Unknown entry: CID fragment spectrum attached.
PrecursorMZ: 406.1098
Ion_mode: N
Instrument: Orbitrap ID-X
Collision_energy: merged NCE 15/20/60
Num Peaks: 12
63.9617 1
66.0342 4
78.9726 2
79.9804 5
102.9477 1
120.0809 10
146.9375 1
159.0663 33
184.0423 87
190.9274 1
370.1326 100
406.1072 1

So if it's [M+Cl]-, the molecule itself is 406.1098 - 34.9694 = 371.1404 Da.
Entry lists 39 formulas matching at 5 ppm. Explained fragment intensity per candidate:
C16H23FN3O4P -1.7 ppm, 82%
C18H21N5O2S -3.2 ppm, 99%
C16H15F2N9 -3.9 ppm, 95%
C10H23ClFN9OS -4.0 ppm, 82%
C18H18F5N3 -4.6 ppm, 95%
m/z 79.9804 is explained by C18H21N5O2S as H2NO2S-; no subformula of C16H15F2N9 matches it.
Top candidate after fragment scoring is C18H21N5O2S at -3.2 ppm with RDBE 11.
Formulas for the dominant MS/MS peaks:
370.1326 C18H20N5O2S-, loss of hydrogen chloride (ClH)
159.0663 C8H7N4-, loss of C10H14ClNO2S
79.9804 H2NO2S-, loss of C18H19ClN4
66.0342 C4H4N-, loss of C14H17ClN4O2S
Here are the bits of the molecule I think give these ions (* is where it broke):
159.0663 *Nc1ccc(-n2cccc2)nn1
79.9804 *NS(*)(=O)=O
66.0342 *n1cccc1
Compound: Cc1ccc(C)c(S(=O)(=O)NCCNc2ccc(-n3cccc3)nn2)c1; Formula: C18H21N5O2S
